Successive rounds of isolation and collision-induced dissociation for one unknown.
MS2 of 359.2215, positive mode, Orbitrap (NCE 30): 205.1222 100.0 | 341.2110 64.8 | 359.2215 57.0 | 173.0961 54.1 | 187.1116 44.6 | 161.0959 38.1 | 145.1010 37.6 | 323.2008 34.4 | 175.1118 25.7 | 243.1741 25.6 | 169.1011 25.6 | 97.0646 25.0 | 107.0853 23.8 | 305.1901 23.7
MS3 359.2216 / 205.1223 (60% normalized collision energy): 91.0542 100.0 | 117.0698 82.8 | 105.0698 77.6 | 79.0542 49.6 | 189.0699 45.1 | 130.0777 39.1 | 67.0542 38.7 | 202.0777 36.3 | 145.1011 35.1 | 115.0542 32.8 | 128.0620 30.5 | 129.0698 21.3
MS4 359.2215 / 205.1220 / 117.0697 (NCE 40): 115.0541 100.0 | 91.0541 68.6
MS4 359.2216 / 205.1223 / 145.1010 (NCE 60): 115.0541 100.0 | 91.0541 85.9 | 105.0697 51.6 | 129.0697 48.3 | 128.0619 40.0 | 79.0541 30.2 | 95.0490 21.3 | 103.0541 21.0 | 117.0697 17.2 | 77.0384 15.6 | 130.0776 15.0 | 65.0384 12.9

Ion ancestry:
C22H31O4+, minus C9H14O2 gives C13H17O2+, minus C4H8O2 gives C9H9+
C22H31O4+, minus C9H14O2 gives C13H17O2+, minus C2H4O2 gives C11H13+
1. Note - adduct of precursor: [M+H]+
2. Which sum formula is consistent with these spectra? C22H30O4
3. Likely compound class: Androstane steroids
4. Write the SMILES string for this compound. C1=CC2C(CCC3(C)C2CCC3(O)CCC(=O)O)C2(C)CCC(=O)C=C12
5. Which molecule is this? Canrenoic acid
